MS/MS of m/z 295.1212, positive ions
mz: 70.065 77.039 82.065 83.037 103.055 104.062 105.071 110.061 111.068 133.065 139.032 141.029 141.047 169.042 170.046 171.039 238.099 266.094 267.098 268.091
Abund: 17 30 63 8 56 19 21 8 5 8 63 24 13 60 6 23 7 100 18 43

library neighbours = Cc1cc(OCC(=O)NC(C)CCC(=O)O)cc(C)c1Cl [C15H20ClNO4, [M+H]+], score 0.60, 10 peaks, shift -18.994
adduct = [M+H]+
neutral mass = 294.1135
formula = C15H19ClN2O2
precursor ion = C15H20ClN2O2+
diagnostic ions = 77.039 = phenyl; 70.065 = pyrrolinium (proline/pyrrolidine immonium)
smiles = Cc1cc(OCC(=O)NC2C3CNCC32)cc(C)c1Cl
instrument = Bruker timsTOF Pro 2
collision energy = stepped 20/40/60 eV
ccs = 188.4
